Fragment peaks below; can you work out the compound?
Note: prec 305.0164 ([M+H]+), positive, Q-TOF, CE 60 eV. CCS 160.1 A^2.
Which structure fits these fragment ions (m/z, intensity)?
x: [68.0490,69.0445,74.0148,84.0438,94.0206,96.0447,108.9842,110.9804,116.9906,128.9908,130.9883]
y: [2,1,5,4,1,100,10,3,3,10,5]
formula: C11H10ClFN2O3S
rdbe: 7
groups: sulfonamide, benzene ring, aryl fluoride, aryl chloride
smiles: Cc1cnc(CNS(=O)(=O)c2c(F)cccc2Cl)o1
